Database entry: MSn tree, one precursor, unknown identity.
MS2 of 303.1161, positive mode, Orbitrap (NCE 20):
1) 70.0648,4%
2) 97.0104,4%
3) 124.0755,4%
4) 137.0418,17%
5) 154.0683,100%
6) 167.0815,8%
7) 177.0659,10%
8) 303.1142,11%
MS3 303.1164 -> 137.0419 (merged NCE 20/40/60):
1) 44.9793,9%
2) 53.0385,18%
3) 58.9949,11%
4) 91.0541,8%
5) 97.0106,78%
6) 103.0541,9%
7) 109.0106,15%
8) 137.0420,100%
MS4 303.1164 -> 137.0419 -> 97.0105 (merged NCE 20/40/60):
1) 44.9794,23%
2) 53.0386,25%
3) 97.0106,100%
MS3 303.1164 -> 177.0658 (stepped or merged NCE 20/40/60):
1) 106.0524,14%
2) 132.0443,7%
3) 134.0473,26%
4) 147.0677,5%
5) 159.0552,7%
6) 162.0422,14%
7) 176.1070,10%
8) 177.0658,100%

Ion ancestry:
C16H19N2O2S+ -(C8H10N2O2)-> C8H9S+ -(C3H4)-> C5H5S+
C16H19N2O2S+ -(C7H10S)-> C9H9N2O2+
- Adduct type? [M+H]+
- What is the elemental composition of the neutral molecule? C16H18N2O2S
- Structural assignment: c1ccc(C2(CNC(=O)Nc3cccc(OC)c3)CC2)s1
